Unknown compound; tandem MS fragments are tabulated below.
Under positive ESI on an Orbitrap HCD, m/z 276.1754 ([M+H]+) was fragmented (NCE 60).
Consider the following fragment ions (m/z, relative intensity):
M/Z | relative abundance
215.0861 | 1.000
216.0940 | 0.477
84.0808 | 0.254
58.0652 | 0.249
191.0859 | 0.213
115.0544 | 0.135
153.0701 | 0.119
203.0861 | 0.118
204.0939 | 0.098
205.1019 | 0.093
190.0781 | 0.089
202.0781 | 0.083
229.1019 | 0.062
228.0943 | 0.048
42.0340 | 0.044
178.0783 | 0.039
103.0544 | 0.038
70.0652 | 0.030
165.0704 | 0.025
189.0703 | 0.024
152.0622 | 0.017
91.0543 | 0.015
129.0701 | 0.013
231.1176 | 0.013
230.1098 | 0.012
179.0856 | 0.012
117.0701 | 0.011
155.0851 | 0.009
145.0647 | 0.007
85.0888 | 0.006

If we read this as [M+H]+, the neutral should be 276.1754 - 1.0073 = 275.1681 Da.
At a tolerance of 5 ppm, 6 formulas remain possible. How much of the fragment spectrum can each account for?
C17H22FNO -1.5 ppm, 24%
C20H21N +2.6 ppm, 66%
C12H22F5N +3.2 ppm, 44%
C10H19F2N7 +4.1 ppm, 55%
C12H25N3O2S +5.0 ppm, 21%
The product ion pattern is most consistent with C20H21N (mass error +2.6 ppm, RDBE 11).
Product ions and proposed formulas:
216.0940 C17H12+, loss of C3H10N
215.0861 C17H11+, loss of C3H11N
191.0859 C15H11+, loss of C5H11N
153.0701 C12H9+, loss of C8H13N
115.0544 C9H7+, loss of C11H15N
84.0808 C5H10N+, loss of C15H12
58.0652 C3H8N+, loss of C17H14; dimethyliminium
Confirmed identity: cyclobenzaprine, C20H21N, c1cccc2c1C(=CCCN(C)C)c1ccccc1C=C2
